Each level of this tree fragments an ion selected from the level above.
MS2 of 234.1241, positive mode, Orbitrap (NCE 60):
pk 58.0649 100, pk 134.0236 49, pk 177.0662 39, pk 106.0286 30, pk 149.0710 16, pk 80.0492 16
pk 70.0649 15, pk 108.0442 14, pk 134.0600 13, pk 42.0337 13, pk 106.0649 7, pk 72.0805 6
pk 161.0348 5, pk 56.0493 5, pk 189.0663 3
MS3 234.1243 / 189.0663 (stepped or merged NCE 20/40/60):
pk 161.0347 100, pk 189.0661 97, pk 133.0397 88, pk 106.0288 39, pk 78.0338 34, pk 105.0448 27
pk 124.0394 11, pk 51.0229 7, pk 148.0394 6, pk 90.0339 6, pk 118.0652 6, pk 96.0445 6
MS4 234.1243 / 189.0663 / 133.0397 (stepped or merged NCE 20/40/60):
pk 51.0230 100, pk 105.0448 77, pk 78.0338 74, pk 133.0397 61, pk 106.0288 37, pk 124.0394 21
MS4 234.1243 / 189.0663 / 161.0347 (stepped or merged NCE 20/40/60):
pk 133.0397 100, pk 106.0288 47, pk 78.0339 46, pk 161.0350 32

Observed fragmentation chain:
C12H16N3O2+, minus C2H7N gives C10H9N2O2+, minus C3H4O gives C7H5N2O+
C12H16N3O2+, minus C2H7N gives C10H9N2O2+, minus C2H4 gives C8H5N2O2+
Q: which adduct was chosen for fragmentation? [M+H]+. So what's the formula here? C12H15N3O2. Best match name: Pardoprunox. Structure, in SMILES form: CN1CCN(c2cccc3[nH]c(=O)oc23)CC1.
